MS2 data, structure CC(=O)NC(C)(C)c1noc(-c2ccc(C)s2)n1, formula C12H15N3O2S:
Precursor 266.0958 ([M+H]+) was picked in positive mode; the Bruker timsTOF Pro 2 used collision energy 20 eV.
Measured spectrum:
strong (>30%): 125.006 207.059 [C10H11N2OS+]
medium (5-30%): 224.086 [C10H14N3OS+] 266.097 [C12H16N3O2S+]
weak (<5%): 100.077 [C5H10NO+]
CCS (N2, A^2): 158.3
